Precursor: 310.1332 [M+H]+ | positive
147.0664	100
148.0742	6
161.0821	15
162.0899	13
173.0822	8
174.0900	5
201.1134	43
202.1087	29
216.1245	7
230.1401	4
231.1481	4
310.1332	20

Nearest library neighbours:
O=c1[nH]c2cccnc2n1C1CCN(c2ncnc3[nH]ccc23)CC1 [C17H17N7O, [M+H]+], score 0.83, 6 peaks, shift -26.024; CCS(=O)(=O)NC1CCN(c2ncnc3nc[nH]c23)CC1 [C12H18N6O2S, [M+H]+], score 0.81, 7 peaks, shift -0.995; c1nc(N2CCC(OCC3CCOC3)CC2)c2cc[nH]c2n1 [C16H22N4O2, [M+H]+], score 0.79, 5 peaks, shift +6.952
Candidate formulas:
C13H19N5O2S (-0.1 ppm), C13H25ClNO3P (-0.4 ppm), C11H13F2N9 (-0.9 ppm), C12H21ClFN3O3 (+1.2 ppm), C8H19F4N5OS (+4.1 ppm); 16 CHNOPSFCl formulas within 5 ppm
Best-fit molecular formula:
C13H19N5O2S
Double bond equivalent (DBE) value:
7
Can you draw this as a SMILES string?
CN(C1CCN(c2ncnc3[nH]ccc23)CC1)S(C)(=O)=O
Proper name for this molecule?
N-methyl-N-(1-{7H-pyrrolo[2,3-d]pyrimidin-4-yl}piperidin-4-yl)methanesulfonamide
Instrument:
Orbitrap ID-X
CE:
45% (normalized)
